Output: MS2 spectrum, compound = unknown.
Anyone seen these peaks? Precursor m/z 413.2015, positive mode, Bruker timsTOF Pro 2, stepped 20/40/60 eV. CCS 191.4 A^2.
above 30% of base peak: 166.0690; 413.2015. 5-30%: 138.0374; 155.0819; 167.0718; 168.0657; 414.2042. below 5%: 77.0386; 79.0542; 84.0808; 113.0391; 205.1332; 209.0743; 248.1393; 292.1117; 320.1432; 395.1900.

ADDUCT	[M+H]+
FORMULA	C22H28N4O2S
RDBE	11
GROUPS	lactam; urea; benzene ring; thiazole
SMILES	CN(C(=O)NCCc1nc2c(s1)CCCC2)C1CCCN(c2ccccc2)C1=O
